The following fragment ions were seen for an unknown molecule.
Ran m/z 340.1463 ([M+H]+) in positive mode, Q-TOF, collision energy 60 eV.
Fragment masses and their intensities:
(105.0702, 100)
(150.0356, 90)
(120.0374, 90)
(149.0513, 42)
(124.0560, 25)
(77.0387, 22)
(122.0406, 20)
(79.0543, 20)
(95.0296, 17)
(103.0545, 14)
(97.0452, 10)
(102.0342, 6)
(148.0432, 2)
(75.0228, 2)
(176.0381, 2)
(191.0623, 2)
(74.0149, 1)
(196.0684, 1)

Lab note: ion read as [M+H]+, so M = 340.1463 - 1.0073 = 339.1390 Da.
Of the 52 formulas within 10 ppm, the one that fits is C19H18FN3O2 (+2.1 ppm, RDBE 12).
Fragments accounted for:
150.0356 C8H5FNO+, loss of C11H14N2O
149.0513 C8H6FN2+, loss of C11H13NO2
124.0560 C7H7FN+, loss of C12H12N2O2
105.0702 C8H9+, loss of C11H10FN3O2
77.0387 C6H5+, loss of C13H14FN3O2; phenyl
Annotated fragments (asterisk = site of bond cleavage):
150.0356 *C(=O)NC(*)c1ccccc1F
124.0560 *NC(*)c1ccccc1F
105.0702 *Cc1ccccc1C
Formula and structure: C19H18FN3O2; Cc1nc(C(NC(=O)Cc2ccccc2C)c2ccccc2F)no1
